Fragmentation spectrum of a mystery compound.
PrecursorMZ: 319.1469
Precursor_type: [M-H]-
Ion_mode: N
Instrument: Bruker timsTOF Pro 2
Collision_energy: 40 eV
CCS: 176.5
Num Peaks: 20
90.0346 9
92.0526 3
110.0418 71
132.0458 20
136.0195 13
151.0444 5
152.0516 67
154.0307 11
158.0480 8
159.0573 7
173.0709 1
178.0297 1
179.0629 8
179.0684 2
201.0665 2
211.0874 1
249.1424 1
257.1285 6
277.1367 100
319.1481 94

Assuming [M-H]-, subtracting the adduct gives 319.1469 + 1.0073 = 320.1542 Da for the neutral.
Only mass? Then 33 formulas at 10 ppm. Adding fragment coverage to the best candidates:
C17H21FN2O3 +1.7 ppm, 92%
C17H24N2O2S -5.2 ppm, 91%
C10H18F2N8O2 +6.6 ppm, 92%
C17H21FN2O3 and C10H18F2N8O2 explain the fragments about equally well. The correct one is C17H21FN2O3 (+1.7 ppm, RDBE 8).
Top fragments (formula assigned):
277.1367 C15H18FN2O2-, loss of ketene (C2H2O)
257.1285 C15H17N2O2-, loss of C2H3FO
179.0629 C9H8FN2O-, loss of C8H12O2
158.0480 C9H6N2O-, loss of C8H14FO2
152.0516 C8H7FNO-, loss of C9H13NO2
151.0444 C8H6FNO-, loss of C9H14NO2
132.0458 C8H6NO-, loss of C9H14FNO2
110.0418 C6H5FN-, loss of C11H15NO3
90.0346 C6H4N-, loss of C11H16FNO3
The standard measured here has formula C17H21FN2O3 and structure CC(=O)Nc1ccc(F)c(C(=O)N2CCOC3CCCCC32)c1.
